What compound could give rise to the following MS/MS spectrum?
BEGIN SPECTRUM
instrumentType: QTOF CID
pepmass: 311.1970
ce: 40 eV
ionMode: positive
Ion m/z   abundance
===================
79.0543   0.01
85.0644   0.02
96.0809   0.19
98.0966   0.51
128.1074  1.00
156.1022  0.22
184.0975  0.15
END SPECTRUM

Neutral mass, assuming [M+H]+: 311.1970 - 1.0073 = 310.1897 Da.
Tolerance 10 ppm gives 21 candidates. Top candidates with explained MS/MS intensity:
C9H26N8O2S -0.7 ppm, 99%
C16H26N2O4 +1.5 ppm, 100%
C10H27N6O3P +4.8 ppm, 92%
C14H23FN6O -6.5 ppm, 100%
Parsimony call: C16H26N2O4 (+1.5 ppm, RDBE 5) beats C14H23FN6O, which covers the fragments equally but needs more heteroatom kinds.
Annotated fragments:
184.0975 C9H14NO3+, loss of C7H13NO
156.1022 C8H14NO2+, loss of C8H13NO2
128.1074 C7H14NO+, loss of C9H13NO3
98.0966 C6H12N+, loss of C10H15NO4
96.0809 C6H10N+, loss of C10H17NO4
What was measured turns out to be COC1CCCCN(CC(=O)N2CC3(CCCOC3)C2)C1=O, i.e. C16H26N2O4.
